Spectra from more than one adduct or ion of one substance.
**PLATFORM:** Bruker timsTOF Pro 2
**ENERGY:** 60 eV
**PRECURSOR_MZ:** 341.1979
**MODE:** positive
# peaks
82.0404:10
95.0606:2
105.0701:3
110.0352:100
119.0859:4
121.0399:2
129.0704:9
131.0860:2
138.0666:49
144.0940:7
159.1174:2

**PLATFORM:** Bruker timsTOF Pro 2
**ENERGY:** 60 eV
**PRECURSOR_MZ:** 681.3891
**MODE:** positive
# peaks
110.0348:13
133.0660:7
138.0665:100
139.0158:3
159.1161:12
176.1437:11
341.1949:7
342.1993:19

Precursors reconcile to 340.1906 from 341.1979 as [M+H]+; 340.1909 from 681.3891 as [2M+H]+.
Formula	C19H24N4O2
Fragments	from the [2M+H]+ precursor, 176.1437 C12H18N+; 159.1161 C12H15+; 138.0665 C6H8N3O+; 110.0348 C4H4N3O+
Smiles	CCn1cc(NC(=O)C(=O)N2CCCC2c2cccc(C)c2C)cn1
